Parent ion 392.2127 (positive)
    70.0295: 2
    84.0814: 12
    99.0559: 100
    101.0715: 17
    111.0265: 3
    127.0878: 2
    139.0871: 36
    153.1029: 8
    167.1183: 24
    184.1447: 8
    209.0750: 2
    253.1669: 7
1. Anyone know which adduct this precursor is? [M+H]+
2. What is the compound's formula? C19H29N5O2S
3. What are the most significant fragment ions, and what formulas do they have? 253.1669 C12H21N4O2+, 184.1447 C9H18N3O+, 167.1183 C9H15N2O+, 153.1029 C8H13N2O+, 139.0871 C7H11N2O+, 101.0715 C4H9N2O+, 99.0559 C4H7N2O+, 84.0814 C5H10N+
4. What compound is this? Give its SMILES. O=C(NCCN1CCc2sccc2C1)N1CCC(N2CCCNC2=O)CC1
5. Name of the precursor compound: 4-(2-oxo-1,3-diazinan-1-yl)-N-(2-{4H,5H,6H,7H-thieno[3,2-c]pyridin-5-yl}ethyl)piperidine-1-carboxamide
6. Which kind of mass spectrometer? Bruker timsTOF Pro 2
7. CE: 60 eV
8. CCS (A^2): 185.3
